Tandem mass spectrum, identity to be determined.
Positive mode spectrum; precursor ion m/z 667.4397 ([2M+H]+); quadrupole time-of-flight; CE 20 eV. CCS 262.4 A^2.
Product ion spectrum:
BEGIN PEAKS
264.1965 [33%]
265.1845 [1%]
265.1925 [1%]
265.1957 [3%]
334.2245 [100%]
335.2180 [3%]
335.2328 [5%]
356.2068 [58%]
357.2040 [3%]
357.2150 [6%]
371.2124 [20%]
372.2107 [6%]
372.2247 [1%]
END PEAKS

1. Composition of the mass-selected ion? C34H55N10O4+
2. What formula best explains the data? C17H27N5O2
3. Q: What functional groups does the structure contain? amide
4. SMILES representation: C1CCCC(C2CC2NC(=O)CC2(n3cnnn3)CCOCC2)C1
